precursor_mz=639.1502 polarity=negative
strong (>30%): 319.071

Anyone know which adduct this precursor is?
[2M-H]-
Neutral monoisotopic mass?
320.0784
MolecularFormula:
C13H12F4N2O3
Determine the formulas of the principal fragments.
319.071 C13H11F4N2O3-
Instrument:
Bruker timsTOF Pro 2
Energy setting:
20 eV
CCS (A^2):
229.8
